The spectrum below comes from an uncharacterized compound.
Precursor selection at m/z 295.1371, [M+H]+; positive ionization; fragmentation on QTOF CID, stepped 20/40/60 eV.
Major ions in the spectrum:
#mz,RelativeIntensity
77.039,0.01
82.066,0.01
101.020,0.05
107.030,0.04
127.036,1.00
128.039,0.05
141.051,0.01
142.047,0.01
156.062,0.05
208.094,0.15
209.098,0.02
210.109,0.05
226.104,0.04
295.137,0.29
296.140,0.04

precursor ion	C14H17F2N4O+
formula	C14H16F2N4O
rdbe	8
smiles	OC1(Cn2ccnn2)CCN(Cc2c(F)cccc2F)C1
